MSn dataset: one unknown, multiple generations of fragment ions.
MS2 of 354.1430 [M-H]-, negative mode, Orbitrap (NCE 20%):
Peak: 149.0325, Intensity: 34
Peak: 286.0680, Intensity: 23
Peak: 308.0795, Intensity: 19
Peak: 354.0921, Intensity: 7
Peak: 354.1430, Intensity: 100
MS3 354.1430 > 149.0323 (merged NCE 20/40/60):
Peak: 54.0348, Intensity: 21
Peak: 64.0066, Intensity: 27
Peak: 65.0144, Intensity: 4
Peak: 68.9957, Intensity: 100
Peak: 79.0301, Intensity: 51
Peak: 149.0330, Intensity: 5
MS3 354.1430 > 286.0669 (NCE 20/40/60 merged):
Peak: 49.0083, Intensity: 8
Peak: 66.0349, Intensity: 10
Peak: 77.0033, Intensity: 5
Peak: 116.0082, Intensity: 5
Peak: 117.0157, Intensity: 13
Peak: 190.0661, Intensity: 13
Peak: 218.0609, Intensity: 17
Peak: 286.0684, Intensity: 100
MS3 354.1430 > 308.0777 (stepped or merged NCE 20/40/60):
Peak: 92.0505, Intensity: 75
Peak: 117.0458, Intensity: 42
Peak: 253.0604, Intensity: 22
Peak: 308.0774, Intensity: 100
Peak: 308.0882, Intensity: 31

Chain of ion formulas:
C17H19F3N3O2- -(C12H15NO2)-> C5H4F3N2-
C17H19F3N3O2- -(C2H8N)-> C15H11F3N2O2-
Formula: C17H20F3N3O2
Smiles: COc1ccc(C(C)(C)C)cc1NC(=O)c1cc(C(F)(F)F)nn1C
